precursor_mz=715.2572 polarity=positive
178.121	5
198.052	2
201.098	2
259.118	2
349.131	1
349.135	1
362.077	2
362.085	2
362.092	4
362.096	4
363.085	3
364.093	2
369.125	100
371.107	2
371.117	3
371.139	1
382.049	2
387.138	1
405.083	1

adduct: [2M+Na]+
formula: C18H22N2O3S
groups: sulfonamide; benzene ring; pyridine
smiles: c1cc(C)c2ncccc2c1S(=O)(=O)N(CC1CCOC1)C1CC1
instrument: Bruker timsTOF Pro 2
collision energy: 40 eV
ccs: 257.4
